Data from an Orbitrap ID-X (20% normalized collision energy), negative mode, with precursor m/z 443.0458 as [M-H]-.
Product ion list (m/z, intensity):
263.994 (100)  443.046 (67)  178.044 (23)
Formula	C17H15F3N4O3S2
Fragments	178.044 C8H8N3S-
Smiles	Cc1nnc2sc(C(=O)NCc3ccc(S(=O)(=O)C(F)(F)F)cc3)c(N)c2c1C
